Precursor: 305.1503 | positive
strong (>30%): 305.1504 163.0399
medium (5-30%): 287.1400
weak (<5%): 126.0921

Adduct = [M+H]+
Candidate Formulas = C16H26ClFS (+0.8 ppm), C16H20N2O4 (+2.4 ppm), C12H24F3O3P (+5.0 ppm), C14H17FN6O (-5.8 ppm), C11H18F2N6O2 (-9.6 ppm); 29 CHNOPSFCl formulas within 10 ppm
Formula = C16H20N2O4
Precursor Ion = C16H21N2O4+
Smiles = N1(C)CCC(CNC(=O)c2cccc3c2OCCO3)CC1=O
Instrument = Bruker timsTOF Pro 2
Collision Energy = 20 eV
